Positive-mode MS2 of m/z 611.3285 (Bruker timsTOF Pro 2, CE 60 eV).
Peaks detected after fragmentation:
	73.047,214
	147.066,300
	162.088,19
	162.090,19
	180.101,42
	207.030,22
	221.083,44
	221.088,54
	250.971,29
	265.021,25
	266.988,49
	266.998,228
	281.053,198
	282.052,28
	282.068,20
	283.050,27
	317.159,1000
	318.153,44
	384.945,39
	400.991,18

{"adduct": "[2M+Na]+", "neutral_mass": "294.1692", "formula": "C14H22N4O3", "fragments": "317.159 C14H22N4NaO3+, 180.101 C8H15NNaO2+, 147.066 C7H7N4+", "smiles": "O=C(O)CCC1CCCCN1C(=O)CCCn1cncn1"}
